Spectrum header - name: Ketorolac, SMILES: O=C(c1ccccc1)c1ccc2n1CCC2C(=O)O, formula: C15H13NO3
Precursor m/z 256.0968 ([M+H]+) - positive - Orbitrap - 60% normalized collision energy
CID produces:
51.0227 4 C4H3+
53.0383 6 C4H5+
77.0382 31 C6H5+
95.0488 100
105.0332 97 C7H5O+
132.0442 3 C8H6NO+
178.0498 6 C9H8NO3+
